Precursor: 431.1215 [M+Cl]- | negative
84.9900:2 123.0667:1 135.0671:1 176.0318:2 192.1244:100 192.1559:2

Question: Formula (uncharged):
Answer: C17H19F3N6O2
Question: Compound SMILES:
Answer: N1(c2cc(NC(=O)Nc3ccc(OC(F)(F)F)cc3)ncn2)CCN(C)CC1
Question: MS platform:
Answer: Orbitrap ID-X
Question: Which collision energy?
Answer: NCE 60%
